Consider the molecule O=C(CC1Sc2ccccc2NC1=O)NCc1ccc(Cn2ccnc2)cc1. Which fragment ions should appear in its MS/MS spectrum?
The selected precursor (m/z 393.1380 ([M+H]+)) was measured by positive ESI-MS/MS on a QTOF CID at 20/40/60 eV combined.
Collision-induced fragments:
+++ (over 30%):
120.0812; 136.0219; 164.0170; 206.0276; 393.1392
++ (5 to 30%):
93.0702; 150.0378; 178.0329; 188.0169; 325.1013
+ (up to 5%):
77.0387; 91.0545; 119.0733; 138.0188; 160.0224; 166.0130; 208.0253
Ion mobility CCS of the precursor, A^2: 190.5
